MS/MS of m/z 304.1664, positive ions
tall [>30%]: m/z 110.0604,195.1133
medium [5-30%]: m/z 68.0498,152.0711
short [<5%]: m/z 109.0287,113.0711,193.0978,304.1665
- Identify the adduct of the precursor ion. [M+H]+
- Which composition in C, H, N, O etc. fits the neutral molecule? C16H21N3O3
- Assign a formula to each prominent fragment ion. 195.1133 C10H15N2O2+; 152.0711 C8H10NO2+; 113.0711 C5H9N2O+; 110.0604 C6H8NO+; 109.0287 C6H5O2+; 68.0498 C4H6N+
- Identify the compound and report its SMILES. Cc1ccoc1C(=O)N1CCN(Cc2c(C)noc2C)CC1
- Annotated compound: 1-[(3,5-dimethyl-1,2-oxazol-4-yl)methyl]-4-(3-methylfuran-2-carbonyl)piperazine
- Instrument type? Bruker timsTOF Pro 2
- CE: 20 eV
- CCS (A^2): 176.2
